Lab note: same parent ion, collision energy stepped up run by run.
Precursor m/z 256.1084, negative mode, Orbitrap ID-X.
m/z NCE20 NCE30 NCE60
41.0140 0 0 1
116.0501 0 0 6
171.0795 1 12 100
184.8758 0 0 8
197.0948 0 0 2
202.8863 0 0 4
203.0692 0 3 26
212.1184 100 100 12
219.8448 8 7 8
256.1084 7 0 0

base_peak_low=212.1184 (C13H14N3-); base_peak_high=171.0795 (C10H9N3-)
Question: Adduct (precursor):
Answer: [M-H]-
Question: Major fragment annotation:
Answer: 212.1184 C13H14N3-, 171.0795 C10H9N3-
Question: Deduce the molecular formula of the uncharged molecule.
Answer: C14H15N3O2
Question: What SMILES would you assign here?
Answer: Cc1cccc(-c2nnc3n2CC(C(=O)O)CC3)c1
